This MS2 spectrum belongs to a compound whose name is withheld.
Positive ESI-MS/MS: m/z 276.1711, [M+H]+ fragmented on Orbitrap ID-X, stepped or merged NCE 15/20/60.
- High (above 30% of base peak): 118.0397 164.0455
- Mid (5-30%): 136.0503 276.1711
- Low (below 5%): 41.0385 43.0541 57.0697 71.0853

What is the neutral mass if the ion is [M+H]+? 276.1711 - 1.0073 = 275.1638 Da.
5 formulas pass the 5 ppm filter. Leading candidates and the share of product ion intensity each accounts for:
C8H21N9S -0.9 ppm, 56%
C15H21N3O2 +1.6 ppm, 100%
C12H22FN3O3 -2.5 ppm, 7%
C13H26NO3P -4.4 ppm, 7%
C10H22ClN7 +4.7 ppm, 7%
The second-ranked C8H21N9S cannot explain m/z 136.0503, whereas C15H21N3O2 assigns it as C6H6N3O+.
C15H21N3O2 (+1.6 ppm, RDBE 7) gives the best fit to the product ions.
Fragment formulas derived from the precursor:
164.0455 C7H6N3O2+, loss of C8H16
136.0503 C6H6N3O+, loss of C9H16O
118.0397 C6H4N3+, loss of C9H18O2
71.0853 C5H11+, loss of C10H11N3O2
57.0697 C4H9+, loss of C11H13N3O2; butyl cation
Observed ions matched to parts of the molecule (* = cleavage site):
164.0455 *OC(=O)c1ncnc2[nH]ccc12
118.0397 *c1ncnc2[nH]ccc12
57.0697 *CCCC
Our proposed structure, CCCCC(CC)COC(=O)c1ncnc2[nH]ccc12, matches the formula C15H21N3O2.
